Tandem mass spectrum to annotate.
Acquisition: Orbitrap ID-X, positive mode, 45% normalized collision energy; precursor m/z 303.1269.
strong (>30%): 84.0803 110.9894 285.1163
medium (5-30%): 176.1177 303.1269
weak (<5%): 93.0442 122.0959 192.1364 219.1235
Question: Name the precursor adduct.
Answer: [M+H]+
Question: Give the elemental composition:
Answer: C15H18N4OS
Question: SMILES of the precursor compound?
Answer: O=C(NCc1nccc(N2CCCCC2)n1)c1cccs1
